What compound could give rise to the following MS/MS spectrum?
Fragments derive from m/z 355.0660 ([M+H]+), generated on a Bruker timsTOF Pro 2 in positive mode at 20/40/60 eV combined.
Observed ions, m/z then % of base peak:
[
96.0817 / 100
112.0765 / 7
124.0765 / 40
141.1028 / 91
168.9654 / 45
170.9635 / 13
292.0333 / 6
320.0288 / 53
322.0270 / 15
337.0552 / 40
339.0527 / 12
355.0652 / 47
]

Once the [M+H]+ adduct is accounted for, M = 355.0660 - 1.0073 = 354.0587 Da.
Allowing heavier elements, C15H19BrN2O3 fits at +2.3 ppm (RDBE 7).
Consistent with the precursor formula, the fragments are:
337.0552 C15H18BrN2O2+, loss of water (H2O)
320.0288 C15H15BrNO2+, loss of H5NO
292.0333 C14H15BrNO+, loss of CH5NO2
168.9654 C7H6Br+, loss of C8H14N2O3
141.1028 C7H13N2O+, loss of C8H7BrO2
124.0765 C7H10NO+, loss of C8H10BrNO2
112.0765 C6H10NO+, loss of C9H10BrNO2
96.0817 C6H10N+, loss of C9H10BrNO3
Conclusion: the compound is NC(=O)CC1(O)CCCN(C(=O)Cc2cccc(Br)c2)C1, formula C15H19BrN2O3.
Other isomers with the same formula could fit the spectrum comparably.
